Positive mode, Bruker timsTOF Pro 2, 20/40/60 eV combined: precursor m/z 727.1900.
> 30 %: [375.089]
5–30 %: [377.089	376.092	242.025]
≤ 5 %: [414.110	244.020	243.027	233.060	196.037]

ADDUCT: [2M+Na]+
FORMULA: C18H16N4O2S
RDBE: 13
